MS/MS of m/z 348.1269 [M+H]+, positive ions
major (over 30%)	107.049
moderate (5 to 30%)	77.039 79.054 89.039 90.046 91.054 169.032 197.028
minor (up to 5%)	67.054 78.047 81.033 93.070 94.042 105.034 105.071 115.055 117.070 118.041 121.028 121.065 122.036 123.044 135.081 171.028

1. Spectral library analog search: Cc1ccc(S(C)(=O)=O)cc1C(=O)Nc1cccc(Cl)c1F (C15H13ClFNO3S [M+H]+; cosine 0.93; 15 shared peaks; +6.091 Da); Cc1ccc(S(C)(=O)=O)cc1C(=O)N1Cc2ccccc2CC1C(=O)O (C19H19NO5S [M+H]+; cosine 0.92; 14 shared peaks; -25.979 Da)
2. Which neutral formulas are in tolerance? C18H21NO4S (+1.4 ppm), C16H18FN5OS (-5.7 ppm), C10H26ClN5O2S2 (-5.8 ppm), C9H20F3N7S2 (+6.5 ppm); 72 CHNOPSFCl formulas within 10 ppm
3. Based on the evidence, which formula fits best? C18H21NO4S
4. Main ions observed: 169.032 C8H9O2S+; 107.049 C7H7O+; 77.039 C6H5+
5. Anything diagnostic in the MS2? 77.039 = phenyl
6. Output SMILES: Cc1ccc(S(C)(=O)=O)cc1C(=O)N1CCCCC1c1ccco1
7. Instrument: Bruker timsTOF Pro 2
8. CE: 60 eV
9. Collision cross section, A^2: 181.0
